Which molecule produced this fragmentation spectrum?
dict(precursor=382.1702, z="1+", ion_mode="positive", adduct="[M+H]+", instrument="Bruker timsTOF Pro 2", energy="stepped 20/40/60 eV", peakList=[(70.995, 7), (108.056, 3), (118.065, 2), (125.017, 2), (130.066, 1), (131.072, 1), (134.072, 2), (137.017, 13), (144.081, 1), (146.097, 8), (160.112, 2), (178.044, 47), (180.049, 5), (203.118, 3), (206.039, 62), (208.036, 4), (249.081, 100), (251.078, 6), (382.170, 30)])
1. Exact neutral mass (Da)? 381.1623
2. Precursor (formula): C20H24N5OS+
3. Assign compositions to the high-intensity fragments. 249.081 C11H13N4OS+; 206.039 C9H8N3OS+; 178.044 C8H8N3S+; 146.097 C10H12N+; 137.017 C6H5N2S+
4. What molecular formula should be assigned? C20H23N5OS
5. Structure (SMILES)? Cc1nc(-c2cnn(C)c2)sc1C(=O)NCCN1c2ccccc2CC1C
